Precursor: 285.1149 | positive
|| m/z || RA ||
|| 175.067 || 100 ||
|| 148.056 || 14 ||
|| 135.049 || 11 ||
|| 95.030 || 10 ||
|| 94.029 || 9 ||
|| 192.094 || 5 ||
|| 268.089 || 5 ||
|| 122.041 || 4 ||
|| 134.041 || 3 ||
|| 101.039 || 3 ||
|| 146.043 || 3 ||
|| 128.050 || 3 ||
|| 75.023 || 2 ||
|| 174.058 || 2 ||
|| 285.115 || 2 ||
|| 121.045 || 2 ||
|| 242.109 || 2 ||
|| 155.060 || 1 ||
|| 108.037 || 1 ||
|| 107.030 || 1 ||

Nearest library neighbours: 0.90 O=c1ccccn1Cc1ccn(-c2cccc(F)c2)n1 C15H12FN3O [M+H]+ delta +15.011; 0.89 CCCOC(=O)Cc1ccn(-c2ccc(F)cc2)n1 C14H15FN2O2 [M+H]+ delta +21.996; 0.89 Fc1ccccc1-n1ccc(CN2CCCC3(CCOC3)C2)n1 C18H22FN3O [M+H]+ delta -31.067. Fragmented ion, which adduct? [M+H]+. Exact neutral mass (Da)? 284.1073. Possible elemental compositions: C15H13FN4O (+1.0 ppm), C12H14F2N4O2 (-3.0 ppm), C13H18FN2O2P (-4.8 ppm), C14H17FO5 (+5.7 ppm), C12H19F3O2S (+6.5 ppm); 31 CHNOPSFCl formulas within 10 ppm. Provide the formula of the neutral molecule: C15H13FN4O. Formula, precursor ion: C15H14FN4O+. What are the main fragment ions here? 175.067 C10H8FN2+, 95.030 C6H4F+, 94.029 C5H4NO+. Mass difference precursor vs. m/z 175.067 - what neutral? C5H6N2O. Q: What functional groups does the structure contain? amide, benzene ring, pyrazole, aryl fluoride. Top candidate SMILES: O=C(NCc1ccn(-c2ccc(F)cc2)n1)c1ccc[nH]1. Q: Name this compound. N-{[1-(4-fluorophenyl)-1H-pyrazol-3-yl]methyl}-1H-pyrrole-2-carboxamide. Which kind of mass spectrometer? Bruker timsTOF Pro 2. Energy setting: stepped 20/40/60 eV. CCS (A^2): 164.9.
